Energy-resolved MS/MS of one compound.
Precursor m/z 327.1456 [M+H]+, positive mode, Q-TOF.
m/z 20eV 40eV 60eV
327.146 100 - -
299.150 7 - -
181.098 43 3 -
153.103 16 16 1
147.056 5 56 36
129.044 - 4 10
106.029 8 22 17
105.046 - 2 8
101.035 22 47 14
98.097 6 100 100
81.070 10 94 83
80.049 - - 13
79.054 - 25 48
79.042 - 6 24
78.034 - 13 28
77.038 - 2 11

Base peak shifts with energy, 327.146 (C17H19N4O3+) first, then 98.097 (C6H12N+) at the top of the ramp.
Deduce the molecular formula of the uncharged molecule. C17H18N4O3
Please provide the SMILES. N1(C(=O)c2cc(-c3cccnc3)on2)CC(=O)NC2CCCCC21
